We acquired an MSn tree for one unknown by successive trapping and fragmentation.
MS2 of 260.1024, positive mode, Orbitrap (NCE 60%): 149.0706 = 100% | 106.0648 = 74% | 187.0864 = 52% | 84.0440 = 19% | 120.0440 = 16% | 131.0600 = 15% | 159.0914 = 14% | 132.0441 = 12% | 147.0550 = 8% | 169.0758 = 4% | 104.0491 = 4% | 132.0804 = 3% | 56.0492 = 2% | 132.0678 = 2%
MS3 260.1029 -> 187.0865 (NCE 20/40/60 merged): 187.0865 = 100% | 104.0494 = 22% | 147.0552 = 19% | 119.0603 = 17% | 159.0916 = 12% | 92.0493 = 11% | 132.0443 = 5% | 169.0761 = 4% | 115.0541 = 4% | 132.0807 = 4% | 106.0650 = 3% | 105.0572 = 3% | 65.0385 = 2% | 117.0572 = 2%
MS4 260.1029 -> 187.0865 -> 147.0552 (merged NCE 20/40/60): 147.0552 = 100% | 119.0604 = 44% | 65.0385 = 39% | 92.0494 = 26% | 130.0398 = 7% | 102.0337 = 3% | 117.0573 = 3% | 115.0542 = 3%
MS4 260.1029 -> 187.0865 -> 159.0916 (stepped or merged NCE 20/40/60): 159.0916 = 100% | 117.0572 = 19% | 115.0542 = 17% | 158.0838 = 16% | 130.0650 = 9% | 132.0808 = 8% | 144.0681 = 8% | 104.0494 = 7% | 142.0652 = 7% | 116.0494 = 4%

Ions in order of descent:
C13H14N3O3+ -(C2H3NO2)-> C11H11N2O+ -(C3H4)-> C8H7N2O+
C13H14N3O3+ -(C2H3NO2)-> C11H11N2O+ -(CO)-> C10H11N2+
{"adduct": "[M+H]+", "formula": "C13H13N3O3", "smiles": "Nc1ccc2c(c1)C(=O)N(C1CCC(=O)NC1=O)C2"}
